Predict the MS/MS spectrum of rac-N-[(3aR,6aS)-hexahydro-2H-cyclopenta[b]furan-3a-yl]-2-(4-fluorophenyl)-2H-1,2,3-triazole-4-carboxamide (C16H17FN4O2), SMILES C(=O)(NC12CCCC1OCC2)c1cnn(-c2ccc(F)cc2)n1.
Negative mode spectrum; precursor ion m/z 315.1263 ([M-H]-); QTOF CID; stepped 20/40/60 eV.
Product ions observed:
(90.0349 2),(110.0412 90),(115.0298 4),(135.0365 44),(162.0476 29),(315.1269 100)
Ion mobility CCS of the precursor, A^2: 178.9
